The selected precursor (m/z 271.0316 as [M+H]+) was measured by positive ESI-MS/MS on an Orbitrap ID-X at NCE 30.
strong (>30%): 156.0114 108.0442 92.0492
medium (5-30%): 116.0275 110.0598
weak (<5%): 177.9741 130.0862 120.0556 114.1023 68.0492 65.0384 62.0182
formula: C9H10N4O2S2
smiles: Cc1nnc(NS(=O)(=O)c2ccc(N)cc2)s1
name: sulfamethizole
